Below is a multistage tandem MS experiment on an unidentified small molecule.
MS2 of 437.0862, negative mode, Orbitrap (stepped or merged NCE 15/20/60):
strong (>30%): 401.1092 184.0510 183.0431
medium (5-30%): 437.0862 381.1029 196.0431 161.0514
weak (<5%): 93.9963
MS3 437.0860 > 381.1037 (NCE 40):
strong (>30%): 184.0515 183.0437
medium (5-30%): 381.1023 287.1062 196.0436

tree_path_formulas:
C19H19ClFN4O3S- -(ClFH2)-> C19H17N4O3S-
1. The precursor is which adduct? [M+Cl]-
2. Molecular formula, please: C19H19FN4O3S
3. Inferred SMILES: CNS(=O)(=O)c1cccc(C(C)NC(=O)c2cn[nH]c2-c2ccccc2F)c1
